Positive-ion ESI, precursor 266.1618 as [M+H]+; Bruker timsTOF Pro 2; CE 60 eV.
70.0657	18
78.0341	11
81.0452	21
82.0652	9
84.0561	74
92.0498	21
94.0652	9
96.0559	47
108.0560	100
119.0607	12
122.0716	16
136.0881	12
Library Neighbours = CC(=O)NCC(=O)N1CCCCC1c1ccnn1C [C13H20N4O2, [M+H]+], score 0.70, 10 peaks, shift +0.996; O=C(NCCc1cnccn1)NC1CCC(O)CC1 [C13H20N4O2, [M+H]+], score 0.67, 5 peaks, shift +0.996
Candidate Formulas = C12H19N5O2 (+2.4 ppm), C12H27NOS2 (+4.2 ppm), C11H23NO6 (+7.5 ppm); 7 CHNOPSFCl formulas within 10 ppm
Formula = C12H19N5O2
Fragments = 108.0560 C5H6N3+, 96.0559 C4H6N3+, 92.0498 C6H6N+, 84.0561 C3H6N3+, 81.0452 C4H5N2+
Diagnostic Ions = 70.0657 = pyrrolinium (proline/pyrrolidine immonium)
Groups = amide; urea; pyrrolidine; pyrazole
Smiles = CCNC(=O)N1CCC(n2ccc(NC(C)=O)n2)C1
